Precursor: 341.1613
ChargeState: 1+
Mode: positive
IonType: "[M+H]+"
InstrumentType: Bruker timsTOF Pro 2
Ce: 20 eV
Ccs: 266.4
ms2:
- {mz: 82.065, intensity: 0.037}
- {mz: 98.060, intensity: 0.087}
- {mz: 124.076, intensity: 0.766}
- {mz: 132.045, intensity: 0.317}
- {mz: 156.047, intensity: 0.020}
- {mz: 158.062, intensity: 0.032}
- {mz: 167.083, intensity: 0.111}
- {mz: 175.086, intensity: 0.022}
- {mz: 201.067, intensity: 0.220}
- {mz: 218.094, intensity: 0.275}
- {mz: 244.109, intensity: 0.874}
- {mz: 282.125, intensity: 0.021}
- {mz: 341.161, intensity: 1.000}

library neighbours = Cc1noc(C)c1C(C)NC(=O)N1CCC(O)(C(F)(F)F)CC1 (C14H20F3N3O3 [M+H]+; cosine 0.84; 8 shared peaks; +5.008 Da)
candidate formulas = C10H22ClFN8O2 (+0.6 ppm), C13H23F3N4OS (-1.3 ppm), C18H20N4O3 (+1.4 ppm), C15H30Cl2N2S (+9.8 ppm); 52 CHNOPSFCl formulas within 10 ppm
formula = C18H20N4O3
fragments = 244.109 C13H14N3O2+, 218.094 C11H12N3O2+, 167.083 C8H11N2O2+, 158.062 C10H8NO+, 132.045 C8H6NO+, 124.076 C7H10NO+, 98.060 C5H8NO+, 82.065 C5H8N+
smiles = Cc1noc(C)c1C(C)NC(=O)N1CC(Oc2ccc(C#N)cc2)C1
name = 3-(4-cyanophenoxy)-N-[1-(3,5-dimethyl-1,2-oxazol-4-yl)ethyl]azetidine-1-carboxamide
